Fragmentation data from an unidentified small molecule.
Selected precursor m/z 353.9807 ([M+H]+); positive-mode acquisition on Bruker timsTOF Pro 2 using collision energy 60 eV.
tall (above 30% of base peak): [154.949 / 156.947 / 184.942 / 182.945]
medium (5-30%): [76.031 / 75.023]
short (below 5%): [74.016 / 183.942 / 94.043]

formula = C14H12BrNO3S
smiles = CS(=O)(=O)c1cccc(NC(=O)c2ccccc2Br)c1
